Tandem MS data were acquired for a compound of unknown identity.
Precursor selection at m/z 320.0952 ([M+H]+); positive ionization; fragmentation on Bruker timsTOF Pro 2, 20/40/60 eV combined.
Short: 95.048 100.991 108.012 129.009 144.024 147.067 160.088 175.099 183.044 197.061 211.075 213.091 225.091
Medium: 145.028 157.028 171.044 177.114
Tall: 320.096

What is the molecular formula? C11H18ClN5O2S
Enter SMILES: CS(=O)(=O)NCC1CCCN(c2ncnc(N)c2Cl)C1
